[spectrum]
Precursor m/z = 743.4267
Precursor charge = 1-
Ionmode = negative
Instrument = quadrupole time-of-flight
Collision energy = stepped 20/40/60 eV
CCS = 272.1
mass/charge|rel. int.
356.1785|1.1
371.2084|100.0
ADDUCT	[2M-H]-
FORMULA	C20H28N4O3
FRAGMENTS	371.2084 C20H27N4O3-
